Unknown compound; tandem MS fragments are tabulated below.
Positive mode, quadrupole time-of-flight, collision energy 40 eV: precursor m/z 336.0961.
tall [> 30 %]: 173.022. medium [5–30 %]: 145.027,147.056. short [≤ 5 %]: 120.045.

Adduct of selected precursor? [M+H]+. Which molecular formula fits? C16H12F3N3O2. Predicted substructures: amide; benzene ring; furan; pyrimidine; trifluoromethyl. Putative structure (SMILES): Cc1oc2ncnc(NC(=O)c3ccccc3C(F)(F)F)c2c1C.
